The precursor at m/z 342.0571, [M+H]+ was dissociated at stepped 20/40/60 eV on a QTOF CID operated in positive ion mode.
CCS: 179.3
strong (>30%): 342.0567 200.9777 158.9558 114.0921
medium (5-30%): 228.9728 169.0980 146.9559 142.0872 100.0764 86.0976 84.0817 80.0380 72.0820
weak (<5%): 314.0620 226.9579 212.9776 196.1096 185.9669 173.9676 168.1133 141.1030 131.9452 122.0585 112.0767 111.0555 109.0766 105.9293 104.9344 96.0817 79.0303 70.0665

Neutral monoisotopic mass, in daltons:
341.0487
Molecular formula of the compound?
C12H16BrN5O2
Peak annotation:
200.9777 C5H6BrN4+, 158.9558 C4H4BrN2+, 114.0921 C6H12NO+, 100.0764 C5H10NO+, 86.0976 C5H12N+
Fingerprint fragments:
100.0764 = methylene-morpholinium
Structure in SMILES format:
CC1CN(C)CC(c2nc(Cn3cc(Br)cn3)no2)O1
